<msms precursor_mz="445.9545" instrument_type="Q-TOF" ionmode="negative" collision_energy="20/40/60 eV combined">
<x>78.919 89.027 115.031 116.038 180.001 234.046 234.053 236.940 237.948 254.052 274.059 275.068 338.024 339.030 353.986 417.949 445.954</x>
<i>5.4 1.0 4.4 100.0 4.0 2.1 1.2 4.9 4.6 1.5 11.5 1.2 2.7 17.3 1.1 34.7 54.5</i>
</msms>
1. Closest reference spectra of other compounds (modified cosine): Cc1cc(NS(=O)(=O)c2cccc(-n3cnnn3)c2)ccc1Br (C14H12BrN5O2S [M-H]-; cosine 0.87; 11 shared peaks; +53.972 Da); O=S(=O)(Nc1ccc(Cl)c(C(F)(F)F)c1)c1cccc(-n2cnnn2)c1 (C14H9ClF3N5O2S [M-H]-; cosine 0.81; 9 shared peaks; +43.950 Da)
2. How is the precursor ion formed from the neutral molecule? [M-H]-
3. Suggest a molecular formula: C14H9BrF3N5O2S
4. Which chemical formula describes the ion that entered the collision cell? C14H8BrF3N5O2S-
5. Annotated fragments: 237.948 C7H4BrF3N-, 78.919 Br-
6. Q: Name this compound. N-[4-bromo-3-(trifluoromethyl)phenyl]-3-(1H-1,2,3,4-tetrazol-1-yl)benzene-1-sulfonamide
7. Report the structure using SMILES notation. O=S(=O)(Nc1ccc(Br)c(C(F)(F)F)c1)c1cccc(-n2cnnn2)c1
